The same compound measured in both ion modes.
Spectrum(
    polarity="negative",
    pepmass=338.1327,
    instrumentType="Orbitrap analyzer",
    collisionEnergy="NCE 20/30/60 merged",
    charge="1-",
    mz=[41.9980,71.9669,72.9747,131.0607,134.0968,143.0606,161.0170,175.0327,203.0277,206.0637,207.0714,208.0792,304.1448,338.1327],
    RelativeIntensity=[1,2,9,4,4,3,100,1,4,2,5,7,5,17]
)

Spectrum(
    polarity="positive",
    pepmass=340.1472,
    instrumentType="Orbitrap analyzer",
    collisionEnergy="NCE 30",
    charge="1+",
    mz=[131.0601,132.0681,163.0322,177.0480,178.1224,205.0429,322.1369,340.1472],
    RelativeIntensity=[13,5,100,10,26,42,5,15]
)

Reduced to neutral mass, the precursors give 339.1400 from 338.1327 as [M-H]-, 339.1399 from 340.1472 as [M+H]+.
- Which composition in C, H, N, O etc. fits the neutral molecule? C19H21N3OS
- Exercise: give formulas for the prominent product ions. from the [M-H]- precursor, 208.0792 C11H14NOS-, 207.0714 C11H13NOS-, 161.0170 C8H5N2S-, 134.0968 C9H12N-, 72.9747 C2HOS-
- Identify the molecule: 2-[(1H-benzimidazol-2-ylmethyl)sulfanyl]-N-mesitylacetamide
- Write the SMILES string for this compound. Cc1cc(C)c(NC(=O)CSCc2nc3ccccc3[nH]2)c(C)c1
